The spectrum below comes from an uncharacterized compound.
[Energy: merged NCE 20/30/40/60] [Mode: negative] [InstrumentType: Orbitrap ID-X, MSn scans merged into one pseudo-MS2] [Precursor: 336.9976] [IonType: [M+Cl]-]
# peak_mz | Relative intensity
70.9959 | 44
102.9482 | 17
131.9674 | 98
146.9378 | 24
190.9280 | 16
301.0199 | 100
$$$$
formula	C15H11ClN2OS
smiles	Cc1nc(Cl)sc1C(=O)Nc1ccc2ccccc2c1
